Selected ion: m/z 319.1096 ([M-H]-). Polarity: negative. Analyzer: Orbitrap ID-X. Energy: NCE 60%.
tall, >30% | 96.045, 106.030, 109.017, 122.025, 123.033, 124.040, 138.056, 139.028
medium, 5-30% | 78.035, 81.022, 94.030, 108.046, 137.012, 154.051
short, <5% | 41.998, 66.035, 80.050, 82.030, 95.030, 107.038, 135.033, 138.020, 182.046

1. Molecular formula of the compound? C16H17FN2O4
2. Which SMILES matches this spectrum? COc1cn(CC(=O)NCc2ccc(F)cc2)c(CO)cc1=O
